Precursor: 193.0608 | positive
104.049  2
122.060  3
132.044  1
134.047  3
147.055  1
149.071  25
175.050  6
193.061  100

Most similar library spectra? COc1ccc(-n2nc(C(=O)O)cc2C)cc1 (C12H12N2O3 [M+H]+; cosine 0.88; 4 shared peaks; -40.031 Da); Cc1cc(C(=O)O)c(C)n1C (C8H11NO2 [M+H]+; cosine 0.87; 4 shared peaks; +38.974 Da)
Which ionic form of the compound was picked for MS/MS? [M+H]+
State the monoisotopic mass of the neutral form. 192.0535
Which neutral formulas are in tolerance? C9H8N2O3 (+0.2 ppm), C7H10F2N2S (+1.3 ppm)
Formula: C9H8N2O3
Fragmentation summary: 175.050 C9H7N2O2+, 149.071 C8H9N2O+, 134.047 C7H6N2O+
NEUTRAL_LOSSES: H2O (water) to 175.050, CO2 (carbon dioxide) to 149.071
What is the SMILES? Cn1ncc2cc(C(=O)O)cc(O)c21
MS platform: Orbitrap ID-X
Energy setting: 20% (normalized)
